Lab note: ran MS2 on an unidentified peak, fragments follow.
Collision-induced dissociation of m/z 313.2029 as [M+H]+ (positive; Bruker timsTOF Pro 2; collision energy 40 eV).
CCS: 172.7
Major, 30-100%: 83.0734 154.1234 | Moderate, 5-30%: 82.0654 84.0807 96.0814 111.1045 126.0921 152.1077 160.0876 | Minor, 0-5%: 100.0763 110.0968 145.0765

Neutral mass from [M+H]+: 313.2029 - 1.0073 = 312.1956 Da.
Within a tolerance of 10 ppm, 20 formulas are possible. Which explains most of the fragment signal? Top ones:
C15H25FN4O2 -1.7 ppm, 92%
C18H24N4O +2.0 ppm, 100%
C16H29N2O2P -3.3 ppm, 92%
C17H29ClN2O -3.9 ppm, 92%
Formula C18H24N4O matches the most product ion signal (+2.0 ppm, 9 rings plus double bonds).
How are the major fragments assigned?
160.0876 C9H10N3+, loss of C9H15NO
154.1234 C9H16NO+, loss of C9H9N3
152.1077 C9H14NO+, loss of C9H11N3
126.0921 C7H12NO+, loss of C11H13N3
84.0807 C5H10N+, loss of C13H15N3O; tetrahydropyridinium (piperidine type)
83.0734 C5H9N+, loss of C13H16N3O
82.0654 C5H8N+, loss of C13H17N3O
Possible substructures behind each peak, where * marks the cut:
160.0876 *Nc1ncnc2ccc(C)cc12
154.1234 *C1CCN(C2CCOC2)CC1
152.1077 *C1CCN(C2CCOC2)CC1
84.0807 *C1CCN(*)CC1
The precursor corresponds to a C18H24N4O species with structure C1CC(Nc2ncnc3ccc(C)cc23)CCN1C1CCOC1.
